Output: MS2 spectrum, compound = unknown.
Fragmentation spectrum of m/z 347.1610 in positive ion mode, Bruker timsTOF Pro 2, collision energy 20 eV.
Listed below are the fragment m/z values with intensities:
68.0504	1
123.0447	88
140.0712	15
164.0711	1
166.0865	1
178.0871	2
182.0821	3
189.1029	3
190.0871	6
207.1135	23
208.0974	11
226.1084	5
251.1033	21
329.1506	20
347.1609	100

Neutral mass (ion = [M+H]+): 347.1610 - 1.0073 = 346.1537 Da.
Only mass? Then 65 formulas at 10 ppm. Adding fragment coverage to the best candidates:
C11H22N8O3S +0.5 ppm, 99%
C18H22N2O5 +2.5 ppm, 99%
C12H23N6O4P +5.4 ppm, 99%
Candidate C18H22N2O5 preferred (+2.5 ppm, RDBE 9); candidates such as C11H22N8O3S achieve the same coverage only with more heteroatom kinds.
Diagnostic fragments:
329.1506 C18H21N2O4+, loss of water (H2O)
251.1033 C12H15N2O4+, loss of C6H8O
208.0974 C11H14NO3+, loss of C7H9NO2
207.1135 C11H15N2O2+, loss of C7H8O3
190.0871 C11H12NO2+, loss of C7H11NO3
189.1029 C11H13N2O+, loss of C7H10O4
140.0712 C7H10NO2+, loss of C11H13NO3
123.0447 C7H7O2+, loss of C11H16N2O3
Candidate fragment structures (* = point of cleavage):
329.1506 *CC(NC(=O)c1oc(C)cc1C)C(C*)NC(=O)c1oc(C)cc1C
Result: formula C18H22N2O5, SMILES Cc1cc(C)c(C(=O)NC2COCC2NC(=O)c2oc(C)cc2C)o1
